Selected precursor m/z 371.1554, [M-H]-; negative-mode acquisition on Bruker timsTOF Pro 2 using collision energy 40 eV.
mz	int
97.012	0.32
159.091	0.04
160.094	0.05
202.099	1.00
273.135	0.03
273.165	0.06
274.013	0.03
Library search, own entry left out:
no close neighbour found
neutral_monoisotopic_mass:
372.1620
State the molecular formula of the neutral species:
C19H24N4O2S
Peak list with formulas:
202.099 C11H12N3O-, 159.091 C10H11N2-, 97.012 C5H5S-
Total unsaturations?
10
Which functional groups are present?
amide, pyridine, piperidine, thiophene
Deduced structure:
CCNC(=O)c1ccc(N2CCC(NC(=O)c3ccc(C)s3)CC2)nc1
